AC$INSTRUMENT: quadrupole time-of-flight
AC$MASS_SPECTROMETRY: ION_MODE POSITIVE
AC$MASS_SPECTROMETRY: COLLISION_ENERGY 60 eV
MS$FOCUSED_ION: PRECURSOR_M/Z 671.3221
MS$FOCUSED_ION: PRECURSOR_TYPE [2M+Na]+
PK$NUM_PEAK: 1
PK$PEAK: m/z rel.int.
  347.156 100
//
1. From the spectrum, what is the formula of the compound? C14H23F3N2O3
